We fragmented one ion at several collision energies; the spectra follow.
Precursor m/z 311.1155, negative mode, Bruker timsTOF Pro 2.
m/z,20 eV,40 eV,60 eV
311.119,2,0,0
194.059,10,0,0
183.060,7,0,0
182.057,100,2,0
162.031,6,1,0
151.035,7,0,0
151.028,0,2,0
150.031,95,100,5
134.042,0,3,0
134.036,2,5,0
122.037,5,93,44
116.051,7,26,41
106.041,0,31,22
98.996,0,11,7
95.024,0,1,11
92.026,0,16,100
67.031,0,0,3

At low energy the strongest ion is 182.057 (C7H8N3O3-), but at high energy 92.026 (C4H2N3-) outgrows it.
Fragmented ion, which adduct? [M-H]-. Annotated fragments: 182.057 C7H8N3O3-; 150.031 C6H4N3O2-; 122.037 C5H4N3O-; 116.051 C8H6N-; 106.041 C5H4N3-; 95.024 C4H3N2O-; 92.026 C4H2N3-. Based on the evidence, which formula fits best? C16H16N4O3. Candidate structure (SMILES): c1ccc2[nH]cc(CC(NC(=O)c3cc[nH]n3)C(=O)OC)c2c1. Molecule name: methyl 3-(1H-indol-3-yl)-2-[(1H-pyrazol-3-yl)formamido]propanoate.
